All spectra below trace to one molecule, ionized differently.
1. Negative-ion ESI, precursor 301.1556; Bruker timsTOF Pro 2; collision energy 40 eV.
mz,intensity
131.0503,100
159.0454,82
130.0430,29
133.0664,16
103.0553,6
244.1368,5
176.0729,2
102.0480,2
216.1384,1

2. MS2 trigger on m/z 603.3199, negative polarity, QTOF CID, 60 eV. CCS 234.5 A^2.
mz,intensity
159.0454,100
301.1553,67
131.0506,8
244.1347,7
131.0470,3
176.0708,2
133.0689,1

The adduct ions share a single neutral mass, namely 302.1629 from 301.1556 as [M-H]-, 302.1636 from 603.3199 as [2M-H]-.
FORMULA: C17H22N2O3
FRAGMENTS: from the [2M-H]- precursor, 301.1553 C17H21N2O3-, 244.1347 C15H18NO2-, 159.0454 C10H7O2-, 131.0506 C9H7O-
NAME: 1-(7-hydroxy-2,3-dihydro-1H-indene-1-carbonyl)-N-methylpiperidine-4-carboxamide
SMILES: CNC(=O)C1CCN(C(=O)C2CCc3cccc(O)c32)CC1
